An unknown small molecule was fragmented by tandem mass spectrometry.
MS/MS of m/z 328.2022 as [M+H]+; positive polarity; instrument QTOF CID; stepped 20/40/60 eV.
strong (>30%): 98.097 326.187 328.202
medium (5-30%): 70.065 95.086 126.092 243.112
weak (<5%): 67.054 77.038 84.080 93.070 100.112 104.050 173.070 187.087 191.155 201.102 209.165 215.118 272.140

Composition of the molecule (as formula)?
C19H25N3O2
Compound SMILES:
CCN(CC(=O)N1CCCCC1c1nc2ccccc2o1)C1CC1
